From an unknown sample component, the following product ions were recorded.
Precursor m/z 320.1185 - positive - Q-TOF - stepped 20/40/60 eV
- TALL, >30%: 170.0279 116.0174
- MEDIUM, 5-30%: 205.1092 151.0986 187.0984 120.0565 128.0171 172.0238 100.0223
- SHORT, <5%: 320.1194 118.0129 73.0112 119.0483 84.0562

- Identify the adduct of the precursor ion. [M+H]+
- Formula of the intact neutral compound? C14H17N5O2S
- Identify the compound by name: N-[1-(3-cyanopropyl)-1H-pyrazol-3-yl]-3-(4-methyl-2-oxo-2,3-dihydro-1,3-thiazol-3-yl)propanamide
- Structure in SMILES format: Cc1csc(=O)n1CCC(=O)Nc1ccn(CCCC#N)n1
